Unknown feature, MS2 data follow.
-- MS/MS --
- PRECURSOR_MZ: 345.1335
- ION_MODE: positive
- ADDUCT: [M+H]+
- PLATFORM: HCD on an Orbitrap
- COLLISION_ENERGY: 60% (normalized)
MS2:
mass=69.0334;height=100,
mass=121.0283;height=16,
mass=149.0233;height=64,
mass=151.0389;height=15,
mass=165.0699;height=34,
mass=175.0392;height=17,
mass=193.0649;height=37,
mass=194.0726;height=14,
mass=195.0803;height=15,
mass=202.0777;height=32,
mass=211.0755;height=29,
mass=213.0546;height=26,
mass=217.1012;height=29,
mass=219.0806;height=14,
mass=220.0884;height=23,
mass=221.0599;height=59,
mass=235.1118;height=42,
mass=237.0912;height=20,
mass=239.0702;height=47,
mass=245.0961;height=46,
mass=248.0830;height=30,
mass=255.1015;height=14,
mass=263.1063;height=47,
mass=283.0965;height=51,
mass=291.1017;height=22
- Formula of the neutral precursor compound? C19H20O6
- 2D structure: CC1CC(=O)C2=C(C1)CC(O)C1(O)C2C(=O)c2cccc(O)c2C1O
- Which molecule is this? Elmycin A
